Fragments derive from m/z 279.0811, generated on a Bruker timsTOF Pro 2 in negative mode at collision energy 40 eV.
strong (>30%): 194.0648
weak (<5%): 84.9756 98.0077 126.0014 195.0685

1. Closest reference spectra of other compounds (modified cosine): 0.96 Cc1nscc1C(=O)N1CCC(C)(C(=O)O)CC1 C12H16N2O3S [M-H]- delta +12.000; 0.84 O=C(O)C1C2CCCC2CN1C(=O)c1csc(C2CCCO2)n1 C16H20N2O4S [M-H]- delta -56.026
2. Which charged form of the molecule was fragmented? [M-H]-
3. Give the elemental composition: C13H16N2O3S
4. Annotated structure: Cc1nscc1C(=O)N1CC2CCCC2C1C(=O)O
